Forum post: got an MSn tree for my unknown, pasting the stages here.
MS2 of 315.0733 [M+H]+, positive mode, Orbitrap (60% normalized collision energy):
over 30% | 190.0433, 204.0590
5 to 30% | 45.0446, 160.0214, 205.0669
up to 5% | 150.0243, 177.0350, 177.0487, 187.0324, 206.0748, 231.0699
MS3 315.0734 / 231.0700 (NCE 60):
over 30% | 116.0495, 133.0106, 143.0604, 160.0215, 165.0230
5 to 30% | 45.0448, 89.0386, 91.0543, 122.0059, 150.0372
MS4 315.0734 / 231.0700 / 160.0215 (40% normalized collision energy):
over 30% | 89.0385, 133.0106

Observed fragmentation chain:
C15H15N4S2+, minus C4H4S gives C11H11N4S+, minus C2H5N3 gives C9H6NS+
{"formula": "C15H14N4S2", "smiles": "C(=NNc1ncnc2sc3c(c12)CCCC3)c1cccs1"}
